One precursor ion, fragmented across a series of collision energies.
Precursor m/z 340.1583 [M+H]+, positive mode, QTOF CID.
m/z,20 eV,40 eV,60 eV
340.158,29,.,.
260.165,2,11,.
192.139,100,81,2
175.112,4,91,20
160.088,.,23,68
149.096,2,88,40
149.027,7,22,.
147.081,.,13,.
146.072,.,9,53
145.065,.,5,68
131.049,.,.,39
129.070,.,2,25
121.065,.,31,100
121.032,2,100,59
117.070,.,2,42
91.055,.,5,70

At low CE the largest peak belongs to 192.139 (C12H18NO+); by high CE, 121.065 (C8H9O+) is largest.
{"formula": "C17H25NO4S", "smiles": "COc1ccc2c(c1)CC(C)N(C(=O)CCCS(C)(=O)=O)C2C", "name": "4-methanesulfonyl-1-(6-methoxy-1,3-dimethyl-1,2,3,4-tetrahydroisoquinolin-2-yl)butan-1-one"}
